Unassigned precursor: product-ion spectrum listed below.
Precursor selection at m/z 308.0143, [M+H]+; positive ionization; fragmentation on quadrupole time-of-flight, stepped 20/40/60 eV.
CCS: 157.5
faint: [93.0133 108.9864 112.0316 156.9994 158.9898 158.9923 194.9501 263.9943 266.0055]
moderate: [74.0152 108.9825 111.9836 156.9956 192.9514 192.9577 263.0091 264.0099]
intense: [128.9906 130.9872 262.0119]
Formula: C11H11ClFNO4S
Smiles: O=C(O)C1CCCN1S(=O)(=O)c1ccc(F)c(Cl)c1
Name: 1-(3-chloro-4-fluorobenzenesulfonyl)pyrrolidine-2-carboxylic acid
